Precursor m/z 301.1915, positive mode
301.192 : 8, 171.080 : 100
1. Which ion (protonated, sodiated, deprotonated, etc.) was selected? [M+H]+
2. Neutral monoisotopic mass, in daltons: 300.1838
3. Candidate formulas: C10H26ClFN6O (+0.5 ppm), C9H26FN6O2P (+1.1 ppm), C18H24N2O2 (+1.5 ppm), C15H28ClF3 (+3.5 ppm), C8H25FN8OS (-4.6 ppm); 12 CHNOPSFCl formulas within 5 ppm
4. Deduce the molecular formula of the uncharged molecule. C18H24N2O2
5. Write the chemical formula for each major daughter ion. 171.080 C12H11O+
6. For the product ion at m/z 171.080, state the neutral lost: C6H14N2O
7. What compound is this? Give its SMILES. COc1ccc2ccccc2c1CNCCN1CCOCC1
8. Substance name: N-[(2-methoxynaphthalen-1-yl)methyl]-2-(morpholin-4-yl)ethanamine
9. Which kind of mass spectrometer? Orbitrap ID-X
10. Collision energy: NCE 15%
